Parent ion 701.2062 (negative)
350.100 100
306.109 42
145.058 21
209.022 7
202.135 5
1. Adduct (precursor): [2M-H]-
2. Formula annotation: C13H19F2N3O4S
3. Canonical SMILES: Cc1nn(C)c(S(=O)(=O)N2CCCC(CC(=O)O)C2)c1C(F)F
4. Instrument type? Bruker timsTOF Pro 2
5. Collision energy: 60 eV
6. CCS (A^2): 240.8
